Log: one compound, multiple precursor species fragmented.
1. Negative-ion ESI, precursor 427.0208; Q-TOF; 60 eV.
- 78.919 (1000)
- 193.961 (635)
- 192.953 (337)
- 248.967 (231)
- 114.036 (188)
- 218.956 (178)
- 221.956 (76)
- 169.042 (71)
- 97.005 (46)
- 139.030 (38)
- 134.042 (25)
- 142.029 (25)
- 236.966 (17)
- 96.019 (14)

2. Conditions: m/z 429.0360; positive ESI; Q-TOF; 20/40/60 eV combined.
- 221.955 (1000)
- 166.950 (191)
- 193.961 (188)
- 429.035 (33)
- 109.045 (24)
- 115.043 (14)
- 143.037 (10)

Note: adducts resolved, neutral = 428.0281 from 427.0208 as [M-H]-; 428.0287 from 429.0360 as [M+H]+.
formula: C19H14BrFN4O2
fragments: from the [M+H]+ precursor, 221.955 C9H5BrNO+
smiles: O=C(NCc1nc(Cc2ccccc2F)no1)c1cc2cc(Br)ccc2[nH]1
